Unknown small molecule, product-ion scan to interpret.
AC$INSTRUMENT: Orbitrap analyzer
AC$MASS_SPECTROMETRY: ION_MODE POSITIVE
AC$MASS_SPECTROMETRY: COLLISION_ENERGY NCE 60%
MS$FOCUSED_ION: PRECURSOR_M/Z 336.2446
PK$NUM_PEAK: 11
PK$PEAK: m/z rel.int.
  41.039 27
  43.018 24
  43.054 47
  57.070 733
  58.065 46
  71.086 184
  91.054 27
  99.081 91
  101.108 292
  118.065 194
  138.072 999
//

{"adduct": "[M+H]+", "formula": "C19H30FN3O", "smiles": "N1(C(CNC(=O)CC(C)(C)C)c2ccc(F)cc2)CCN(C)CC1"}
